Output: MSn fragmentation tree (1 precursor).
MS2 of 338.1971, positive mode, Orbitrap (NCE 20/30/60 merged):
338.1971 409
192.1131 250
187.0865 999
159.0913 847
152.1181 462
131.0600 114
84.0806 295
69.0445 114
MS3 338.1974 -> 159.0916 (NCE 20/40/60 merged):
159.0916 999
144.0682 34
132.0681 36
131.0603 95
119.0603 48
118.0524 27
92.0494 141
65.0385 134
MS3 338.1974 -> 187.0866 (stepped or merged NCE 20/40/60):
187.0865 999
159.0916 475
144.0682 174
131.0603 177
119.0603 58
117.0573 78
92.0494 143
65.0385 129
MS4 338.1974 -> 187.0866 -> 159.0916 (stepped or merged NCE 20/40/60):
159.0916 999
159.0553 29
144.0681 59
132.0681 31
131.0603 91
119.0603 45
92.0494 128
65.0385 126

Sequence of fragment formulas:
C19H24N5O+ -(C9H13N3O)-> C10H11N2+
C19H24N5O+ -(C8H13N3)-> C11H11N2O+ -(CO)-> C10H11N2+
1. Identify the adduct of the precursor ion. [M+H]+
2. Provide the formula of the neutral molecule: C19H23N5O
3. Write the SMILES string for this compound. CCc1nc2ccccc2n1CC(=O)N1CCCCC1c1ncc[nH]1
